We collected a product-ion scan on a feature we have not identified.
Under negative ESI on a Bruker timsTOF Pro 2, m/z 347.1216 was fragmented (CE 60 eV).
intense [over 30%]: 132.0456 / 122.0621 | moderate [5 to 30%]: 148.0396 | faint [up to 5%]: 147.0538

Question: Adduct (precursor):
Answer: [M-H]-
Question: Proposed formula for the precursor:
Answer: C18H17F2N2O3-
Question: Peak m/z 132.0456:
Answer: C8H6NO-
Question: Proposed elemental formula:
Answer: C18H18F2N2O3
Question: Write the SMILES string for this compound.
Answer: Cc1cccc(OC(F)F)c1NC(=O)C(=O)NCCc1ccccc1
Question: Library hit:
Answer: N-[2-(difluoromethoxy)-6-methylphenyl]-N'-(2-phenylethyl)ethanediamide
